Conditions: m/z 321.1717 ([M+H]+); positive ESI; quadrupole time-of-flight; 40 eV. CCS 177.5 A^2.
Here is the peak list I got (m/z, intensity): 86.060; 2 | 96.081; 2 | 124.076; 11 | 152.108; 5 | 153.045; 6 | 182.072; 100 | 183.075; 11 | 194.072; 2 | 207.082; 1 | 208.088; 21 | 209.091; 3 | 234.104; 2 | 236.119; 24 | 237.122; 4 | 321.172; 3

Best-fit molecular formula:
C19H20N4O
Fragment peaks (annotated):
236.119 C15H14N3+; 208.088 C13H10N3+; 182.072 C11H8N3+; 153.045 C10H5N2+; 124.076 C7H10NO+
Give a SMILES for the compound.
N#Cc1cc(N2CCC(N3CCCC3=O)CC2)nc2ccccc12
What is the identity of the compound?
2-[4-(2-oxopyrrolidin-1-yl)piperidin-1-yl]quinoline-4-carbonitrile
